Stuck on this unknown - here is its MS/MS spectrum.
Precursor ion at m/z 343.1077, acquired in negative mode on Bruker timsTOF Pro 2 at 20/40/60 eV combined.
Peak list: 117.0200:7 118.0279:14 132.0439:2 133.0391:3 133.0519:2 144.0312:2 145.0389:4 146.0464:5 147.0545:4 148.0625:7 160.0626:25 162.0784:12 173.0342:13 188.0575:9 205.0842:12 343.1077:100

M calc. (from [M-H]-): 343.1077 + 1.0073 = 344.1150 Da
79 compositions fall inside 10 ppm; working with C16H17ClN6O (-0.8 ppm; RDBE 11).
Can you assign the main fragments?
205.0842 C8H9N6O-, loss of C8H7Cl
188.0575 C8H6N5O-, loss of C8H10ClN
162.0784 C7H8N5-, loss of C9H8ClNO
160.0626 C7H6N5-, loss of C9H10ClNO
117.0200 C5HN4-, loss of C11H15ClN2O
ID: CN(CC(=O)NCCc1ccc(Cl)cc1)c1ncnc2nc[nH]c12  FORMULA: C16H17ClN6O
